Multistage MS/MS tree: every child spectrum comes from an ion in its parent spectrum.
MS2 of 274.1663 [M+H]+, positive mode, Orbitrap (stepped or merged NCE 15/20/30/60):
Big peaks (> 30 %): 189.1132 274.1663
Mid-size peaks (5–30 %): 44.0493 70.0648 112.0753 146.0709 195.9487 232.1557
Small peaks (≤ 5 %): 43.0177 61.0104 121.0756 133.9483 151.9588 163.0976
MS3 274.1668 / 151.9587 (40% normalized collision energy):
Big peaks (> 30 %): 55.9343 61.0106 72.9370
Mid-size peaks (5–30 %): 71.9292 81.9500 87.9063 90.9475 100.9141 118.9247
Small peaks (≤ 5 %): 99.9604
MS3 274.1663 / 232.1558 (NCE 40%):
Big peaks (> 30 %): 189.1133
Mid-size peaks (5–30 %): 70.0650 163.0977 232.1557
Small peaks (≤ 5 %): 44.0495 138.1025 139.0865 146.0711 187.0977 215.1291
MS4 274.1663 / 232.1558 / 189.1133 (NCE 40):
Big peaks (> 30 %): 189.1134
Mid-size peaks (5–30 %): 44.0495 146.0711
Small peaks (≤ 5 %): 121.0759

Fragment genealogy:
C14H20N5O+, minus C2H2O gives C12H18N5+, minus C2H5N gives C10H13N4+
Q: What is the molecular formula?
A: C14H19N5O
Q: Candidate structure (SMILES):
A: CC(=O)N1CCN(c2ncnc3[nH]c(C)c(C)c23)CC1
